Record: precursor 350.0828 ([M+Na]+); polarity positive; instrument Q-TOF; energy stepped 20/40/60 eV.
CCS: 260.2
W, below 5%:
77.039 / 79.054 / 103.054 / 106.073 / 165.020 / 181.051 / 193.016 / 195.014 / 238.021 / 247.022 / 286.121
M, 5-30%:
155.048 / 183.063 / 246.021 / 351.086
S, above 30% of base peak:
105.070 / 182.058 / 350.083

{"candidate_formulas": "C18H17NO3S (+2.0 ppm), C7H17ClF3N5O4 (+4.5 ppm), C15H15F2NO5 (+5.4 ppm); 64 CHNOPSFCl formulas within 10 ppm", "formula": "C18H17NO3S", "diagnostic_ions": "77.039 = phenyl", "smiles": "CC(c1ccccc1)S(=O)(=O)Cc1cc(-c2ccccc2)on1"}
